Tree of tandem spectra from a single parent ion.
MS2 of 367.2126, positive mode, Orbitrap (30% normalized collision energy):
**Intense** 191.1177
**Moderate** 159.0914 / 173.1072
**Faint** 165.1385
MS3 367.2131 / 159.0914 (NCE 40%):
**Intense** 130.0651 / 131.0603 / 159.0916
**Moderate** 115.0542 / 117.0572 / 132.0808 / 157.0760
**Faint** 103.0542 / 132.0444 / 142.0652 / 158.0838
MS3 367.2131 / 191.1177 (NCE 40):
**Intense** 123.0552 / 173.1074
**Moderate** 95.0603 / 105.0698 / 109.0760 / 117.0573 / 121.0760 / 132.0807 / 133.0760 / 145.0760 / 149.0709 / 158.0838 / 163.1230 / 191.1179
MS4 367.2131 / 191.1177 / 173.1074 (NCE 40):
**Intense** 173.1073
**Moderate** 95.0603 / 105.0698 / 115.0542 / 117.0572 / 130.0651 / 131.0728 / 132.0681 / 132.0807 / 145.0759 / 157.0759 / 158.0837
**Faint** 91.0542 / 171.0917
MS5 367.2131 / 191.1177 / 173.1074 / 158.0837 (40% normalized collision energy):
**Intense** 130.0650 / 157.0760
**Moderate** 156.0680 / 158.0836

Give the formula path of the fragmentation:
C21H27N4O2+, minus C11H16N2O2 gives C10H11N2+
C21H27N4O2+, minus C10H12N2O gives C11H15N2O+, minus H2O gives C11H13N2+, minus CH3 gives C10H10N2+
1. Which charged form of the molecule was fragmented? [M+H]+
2. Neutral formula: C21H26N4O2
3. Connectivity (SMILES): C(=O)(NCCC1C(=O)Nc2ccccc21)c1cn(C)nc1C1CCCCC1
